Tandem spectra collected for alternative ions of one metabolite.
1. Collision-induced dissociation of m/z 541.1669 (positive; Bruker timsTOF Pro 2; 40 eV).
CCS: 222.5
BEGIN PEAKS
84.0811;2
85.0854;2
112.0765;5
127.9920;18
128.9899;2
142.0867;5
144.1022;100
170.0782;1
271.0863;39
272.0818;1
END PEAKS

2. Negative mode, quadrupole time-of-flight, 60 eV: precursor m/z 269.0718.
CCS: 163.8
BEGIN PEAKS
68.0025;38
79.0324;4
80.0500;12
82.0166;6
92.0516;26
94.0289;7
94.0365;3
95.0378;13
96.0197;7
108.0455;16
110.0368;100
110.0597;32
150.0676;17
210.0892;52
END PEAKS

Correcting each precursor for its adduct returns 270.0798 from 541.1669 as [2M+H]+, 270.0791 from 269.0718 as [M-H]-.
FORMULA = C10H14N4O3S
FRAGMENTS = from the [M-H]- precursor, 110.0597 C6H8NO-, 108.0455 C6H6NO-, 92.0516 C6H6N-, 80.0500 C5H6N-, 68.0025 C2N2O-
SMILES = N1(C(=O)Nc2nncs2)CCC(C)(C(=O)OC)C1
